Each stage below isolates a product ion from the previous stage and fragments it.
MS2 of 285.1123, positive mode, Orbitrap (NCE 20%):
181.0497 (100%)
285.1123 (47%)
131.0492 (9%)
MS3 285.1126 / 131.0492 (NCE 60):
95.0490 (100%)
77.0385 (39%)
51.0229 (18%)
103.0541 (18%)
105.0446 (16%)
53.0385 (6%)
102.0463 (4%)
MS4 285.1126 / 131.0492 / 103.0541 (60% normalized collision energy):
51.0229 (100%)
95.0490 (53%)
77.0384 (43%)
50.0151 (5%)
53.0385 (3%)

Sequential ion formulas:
C17H17O4+, minus C8H10O3 gives C9H7O+, minus CO gives C8H7+
{"adduct": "[M+H]+", "formula": "C17H16O4", "smiles": "COc1cc(O)c(C(=O)C=Cc2ccccc2)c(OC)c1", "name": "Flavokawain b"}
